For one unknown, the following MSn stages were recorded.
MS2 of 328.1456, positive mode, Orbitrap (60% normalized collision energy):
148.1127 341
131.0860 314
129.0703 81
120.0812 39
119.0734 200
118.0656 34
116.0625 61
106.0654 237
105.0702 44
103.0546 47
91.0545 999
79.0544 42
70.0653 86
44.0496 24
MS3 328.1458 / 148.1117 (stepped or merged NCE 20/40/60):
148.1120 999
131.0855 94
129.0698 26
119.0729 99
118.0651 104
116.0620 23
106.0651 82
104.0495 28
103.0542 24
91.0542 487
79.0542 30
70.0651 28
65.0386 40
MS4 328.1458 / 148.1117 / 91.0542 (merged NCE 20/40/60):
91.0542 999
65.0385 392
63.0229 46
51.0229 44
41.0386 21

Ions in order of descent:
C18H19FN3O2+, minus C8H5FN2O2 gives C10H14N+, minus C3H7N gives C7H7+
ADDUCT	[M+H]+
FORMULA	C18H18FN3O2
SMILES	NC(=O)c1cc(NC(=O)NC2(Cc3ccccc3)CC2)ccc1F
